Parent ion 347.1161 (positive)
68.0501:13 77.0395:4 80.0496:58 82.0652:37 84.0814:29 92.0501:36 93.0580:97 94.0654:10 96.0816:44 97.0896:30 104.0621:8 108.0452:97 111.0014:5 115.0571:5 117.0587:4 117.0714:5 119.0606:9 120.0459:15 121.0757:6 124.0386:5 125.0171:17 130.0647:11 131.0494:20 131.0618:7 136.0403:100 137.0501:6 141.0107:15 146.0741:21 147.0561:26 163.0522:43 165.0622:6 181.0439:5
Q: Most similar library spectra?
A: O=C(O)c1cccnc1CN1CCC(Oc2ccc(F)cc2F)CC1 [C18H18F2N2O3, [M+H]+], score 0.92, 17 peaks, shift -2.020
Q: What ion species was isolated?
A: [M+H]+
Q: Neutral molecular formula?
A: C18H19ClN2O3
Q: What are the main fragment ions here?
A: 136.0403 C7H6NO2+, 108.0452 C6H6NO+, 93.0580 C6H7N+
Q: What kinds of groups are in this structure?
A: carboxylic acid; tertiary amine; benzene ring; pyridine; piperidine; aryl chloride
Q: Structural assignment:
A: O=C(O)c1cccnc1CN1CCC(Oc2ccccc2Cl)CC1
Q: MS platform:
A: Bruker timsTOF Pro 2
Q: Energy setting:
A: 60 eV
Q: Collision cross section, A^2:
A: 180.0
